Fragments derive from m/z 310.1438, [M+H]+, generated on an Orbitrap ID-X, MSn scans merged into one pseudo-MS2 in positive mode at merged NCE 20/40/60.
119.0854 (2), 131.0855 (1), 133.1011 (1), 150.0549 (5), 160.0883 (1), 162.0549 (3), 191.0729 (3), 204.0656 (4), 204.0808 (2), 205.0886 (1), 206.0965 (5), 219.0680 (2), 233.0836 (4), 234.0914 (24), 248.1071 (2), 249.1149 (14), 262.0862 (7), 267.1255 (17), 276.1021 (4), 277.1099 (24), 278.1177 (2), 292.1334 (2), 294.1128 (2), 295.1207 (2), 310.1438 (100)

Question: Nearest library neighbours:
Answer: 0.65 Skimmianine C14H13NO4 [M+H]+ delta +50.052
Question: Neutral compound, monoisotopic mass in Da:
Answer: 309.1365
Question: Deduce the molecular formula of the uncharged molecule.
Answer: C19H19NO3
Question: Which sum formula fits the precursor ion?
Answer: C19H20NO3+
Question: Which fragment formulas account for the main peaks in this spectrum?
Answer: 277.1099 C18H15NO2+; 267.1255 C17H17NO2+; 234.0914 C16H12NO+
Question: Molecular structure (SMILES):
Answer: COc1ccc2c(=O)c(-c3c(C)cc(C)cc3C)c(O)[nH]c2c1
